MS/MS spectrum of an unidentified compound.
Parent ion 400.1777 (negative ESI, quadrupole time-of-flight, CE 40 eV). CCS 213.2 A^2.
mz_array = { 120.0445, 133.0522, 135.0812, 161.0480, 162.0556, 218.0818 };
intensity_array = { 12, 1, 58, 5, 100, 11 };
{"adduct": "[M+HCOO]-", "formula": "C21H25NO4", "smiles": "CC(C)c1ccccc1OCC(O)COc1ccc2c(c1)NC(=O)CC2"}
